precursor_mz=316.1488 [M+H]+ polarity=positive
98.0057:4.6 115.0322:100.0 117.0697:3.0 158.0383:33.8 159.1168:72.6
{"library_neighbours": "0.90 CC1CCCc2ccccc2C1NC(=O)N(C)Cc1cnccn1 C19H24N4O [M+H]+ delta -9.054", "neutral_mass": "315.1405", "candidate_formulas": "C22H18FN (-2.6 ppm), C16H26ClNOS (-2.7 ppm), C17H21N3OS (+3.1 ppm), C15H23FNO3P (+5.0 ppm); 17 CHNOPSFCl formulas within 5 ppm", "formula": "C17H21N3OS", "groups": "urea, benzene ring, thiazole", "smiles": "CC1(C)CCC(NC(=O)NCc2nccs2)c2ccccc21", "instrument": "Orbitrap ID-X", "collision_energy": "NCE 20"}
